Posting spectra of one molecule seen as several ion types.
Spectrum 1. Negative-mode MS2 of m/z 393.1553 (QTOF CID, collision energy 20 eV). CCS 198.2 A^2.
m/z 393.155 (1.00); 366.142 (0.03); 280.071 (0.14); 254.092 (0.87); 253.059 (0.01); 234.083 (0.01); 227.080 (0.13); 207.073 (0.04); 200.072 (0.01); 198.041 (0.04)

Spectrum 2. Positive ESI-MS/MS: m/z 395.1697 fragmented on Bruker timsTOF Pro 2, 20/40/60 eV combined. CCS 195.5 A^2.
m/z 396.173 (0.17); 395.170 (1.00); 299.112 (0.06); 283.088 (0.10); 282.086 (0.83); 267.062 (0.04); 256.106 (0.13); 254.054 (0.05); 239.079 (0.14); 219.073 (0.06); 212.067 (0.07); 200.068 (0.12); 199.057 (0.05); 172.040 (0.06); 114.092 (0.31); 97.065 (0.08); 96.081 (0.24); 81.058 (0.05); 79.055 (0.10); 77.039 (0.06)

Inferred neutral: 394.1626 from 393.1553 as [M-H]-, 394.1624 from 395.1697 as [M+H]+
{"formula": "C19H21F3N4O2", "fragments": "from the [M+H]+ precursor, 282.086 C13H11F3N3O+; 256.106 C12H13F3N3+; 239.079 C12H10F3N2+; 114.092 C6H12NO+; 96.081 C6H10N+", "smiles": "CCc1c(NC(=O)NCC23CC(CO2)C3)cnn1-c1cccc(C(F)(F)F)c1", "name": "1-{5-ethyl-1-[3-(trifluoromethyl)phenyl]-1H-pyrazol-4-yl}-3-({2-oxabicyclo[2.1.1]hexan-1-yl}methyl)urea"}
